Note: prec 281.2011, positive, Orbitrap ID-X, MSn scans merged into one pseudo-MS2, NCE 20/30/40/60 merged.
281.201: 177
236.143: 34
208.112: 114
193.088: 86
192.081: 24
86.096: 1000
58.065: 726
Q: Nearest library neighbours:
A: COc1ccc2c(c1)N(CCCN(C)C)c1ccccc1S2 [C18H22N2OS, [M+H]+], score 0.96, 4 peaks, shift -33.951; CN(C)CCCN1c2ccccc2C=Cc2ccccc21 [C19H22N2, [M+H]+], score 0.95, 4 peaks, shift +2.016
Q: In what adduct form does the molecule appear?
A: [M+H]+
Q: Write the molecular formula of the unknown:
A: C19H24N2
Q: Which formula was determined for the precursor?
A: C19H25N2+
Q: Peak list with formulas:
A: 236.143 C17H18N+; 208.112 C15H14N+; 193.088 C14H11N+; 86.096 C5H12N+; 58.065 C3H8N+
Q: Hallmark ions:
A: 58.065 = dimethyliminium
Q: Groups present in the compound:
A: tertiary amine; aniline nitrogen; benzene ring
Q: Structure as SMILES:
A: CN(C)CCCN1c2ccccc2CCc2ccccc21
Q: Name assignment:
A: imipramine
